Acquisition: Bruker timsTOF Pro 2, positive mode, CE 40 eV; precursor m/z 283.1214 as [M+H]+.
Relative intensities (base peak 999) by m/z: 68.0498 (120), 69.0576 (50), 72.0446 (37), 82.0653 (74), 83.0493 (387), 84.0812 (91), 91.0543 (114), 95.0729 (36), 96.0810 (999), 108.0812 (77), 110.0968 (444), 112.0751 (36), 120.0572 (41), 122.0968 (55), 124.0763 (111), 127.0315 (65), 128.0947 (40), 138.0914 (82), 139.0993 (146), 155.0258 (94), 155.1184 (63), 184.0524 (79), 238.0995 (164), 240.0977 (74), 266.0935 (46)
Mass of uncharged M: 282.1135. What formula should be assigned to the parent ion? C14H20ClN2O2+. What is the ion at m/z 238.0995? C13H17ClNO+. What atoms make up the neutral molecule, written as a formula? C14H19ClN2O2. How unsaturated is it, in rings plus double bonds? 6. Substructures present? amide, tertiary amine, benzene ring, pyrrolidine, aryl chloride. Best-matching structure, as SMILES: CC1CN(CCOc2ccc(Cl)cc2)CC1C(N)=O.
